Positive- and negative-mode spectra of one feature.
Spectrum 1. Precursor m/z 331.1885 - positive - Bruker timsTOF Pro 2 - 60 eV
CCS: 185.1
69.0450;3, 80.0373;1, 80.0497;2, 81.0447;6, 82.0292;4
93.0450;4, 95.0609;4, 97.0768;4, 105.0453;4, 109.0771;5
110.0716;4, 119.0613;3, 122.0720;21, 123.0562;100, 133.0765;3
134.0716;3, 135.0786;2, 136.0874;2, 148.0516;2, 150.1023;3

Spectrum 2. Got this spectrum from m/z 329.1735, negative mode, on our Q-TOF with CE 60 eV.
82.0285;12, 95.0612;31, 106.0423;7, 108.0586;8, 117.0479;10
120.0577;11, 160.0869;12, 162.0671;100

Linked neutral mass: 330.1812 from 331.1885 as [M+H]+; 330.1808 from 329.1735 as [M-H]-
FORMULA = C16H22N6O2
FRAGMENTS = from the [M-H]- precursor, 162.0671 C8H8N3O-; 160.0869 C9H10N3-; 120.0577 C6H6N3-; 95.0612 C5H7N2-; 82.0285 C4H4NO-
SMILES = CCn1nccc1C1NC(=O)CCC1NC(=O)c1cc(C)nn1C
